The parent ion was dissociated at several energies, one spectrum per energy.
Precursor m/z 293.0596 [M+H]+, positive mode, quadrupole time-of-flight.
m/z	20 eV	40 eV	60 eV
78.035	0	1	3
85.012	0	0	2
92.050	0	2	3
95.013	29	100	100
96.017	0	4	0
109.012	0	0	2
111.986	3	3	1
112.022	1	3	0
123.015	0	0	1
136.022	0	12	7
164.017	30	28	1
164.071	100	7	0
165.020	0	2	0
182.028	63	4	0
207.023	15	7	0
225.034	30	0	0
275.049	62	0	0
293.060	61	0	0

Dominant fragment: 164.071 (C9H10NO2+) at low energy, 95.013 (C5H3O2+) at high energy.
Q: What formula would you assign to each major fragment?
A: 275.049 C13H11N2O3S+; 225.034 C9H9N2O3S+; 207.023 C9H7N2O2S+; 182.028 C8H8NO2S+; 164.071 C9H10NO2+; 164.017 C8H6NOS+; 136.022 C7H6NS+; 95.013 C5H3O2+
Q: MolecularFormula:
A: C13H12N2O4S
Q: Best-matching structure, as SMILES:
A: O=C(O)c1csc(C2CCCN2C(=O)c2ccco2)n1
